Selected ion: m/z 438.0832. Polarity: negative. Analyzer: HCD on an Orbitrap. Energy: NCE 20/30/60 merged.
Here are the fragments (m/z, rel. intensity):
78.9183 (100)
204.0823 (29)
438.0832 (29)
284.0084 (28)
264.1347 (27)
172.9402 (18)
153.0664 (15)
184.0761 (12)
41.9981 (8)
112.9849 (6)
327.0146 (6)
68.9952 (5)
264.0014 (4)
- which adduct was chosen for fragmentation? [M-H]-
- Formula: C19H23BrFN3O3
- Any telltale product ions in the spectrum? 78.9183 = bromide, 41.9981 = cyanate
- What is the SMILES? CC1CCNC(=O)C1NC(=O)C1CCCCN1C(=O)c1ccc(Br)c(F)c1
